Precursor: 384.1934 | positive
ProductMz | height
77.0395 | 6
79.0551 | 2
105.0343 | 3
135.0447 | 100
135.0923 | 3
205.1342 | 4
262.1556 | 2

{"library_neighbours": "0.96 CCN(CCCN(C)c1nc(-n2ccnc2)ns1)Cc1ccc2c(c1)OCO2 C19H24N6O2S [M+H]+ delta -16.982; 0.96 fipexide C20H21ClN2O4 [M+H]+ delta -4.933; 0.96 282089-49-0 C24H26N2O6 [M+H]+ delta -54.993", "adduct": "[M+H]+", "formula": "C21H25N3O4", "groups": "amide; aniline nitrogen; benzene ring", "smiles": "CCCC(=O)Nc1cccc(NCC(=O)NCc2ccc3c(c2)OCO3)c1C", "instrument": "Bruker timsTOF Pro 2", "collision_energy": "stepped 20/40/60 eV", "ccs": "200.8"}
